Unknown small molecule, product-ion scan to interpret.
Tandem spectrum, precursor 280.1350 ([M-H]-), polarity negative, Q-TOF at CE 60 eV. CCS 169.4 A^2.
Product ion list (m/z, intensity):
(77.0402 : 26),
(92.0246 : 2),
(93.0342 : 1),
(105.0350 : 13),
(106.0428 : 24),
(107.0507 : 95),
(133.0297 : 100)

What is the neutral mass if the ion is [M-H]-? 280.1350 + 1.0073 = 281.1423 Da.
A 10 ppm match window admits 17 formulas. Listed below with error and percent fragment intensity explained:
C15H20FNO3 -1.6 ppm, 99%
C18H19NO2 +2.5 ppm, 99%
C11H16FN7O +8.0 ppm, 60%
C15H23NO2S -9.5 ppm, 99%
Tie-break: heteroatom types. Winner C18H19NO2 (+2.5 ppm, RDBE 10); runner-up C15H20FNO3 needs more element kinds.
Main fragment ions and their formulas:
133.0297 C8H5O2-, loss of C10H13N
107.0507 C7H7O-, loss of C11H11NO
106.0428 C7H6O-, loss of C11H12NO
105.0350 C7H5O-, loss of C11H13NO
77.0402 C6H5-, loss of C12H13NO2
Substructures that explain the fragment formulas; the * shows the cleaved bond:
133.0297 *C(=O)Cc1ccccc1O
107.0507 *Cc1ccccc1O
106.0428 *Cc1ccccc1O
105.0350 *Cc1ccccc1O
Which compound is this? 2-(2-hydroxyphenyl)-N-(5,6,7,8-tetrahydronaphthalen-1-yl)acetamide, C18H19NO2, SMILES O=C(Cc1ccccc1O)Nc1cccc2c1CCCC2.
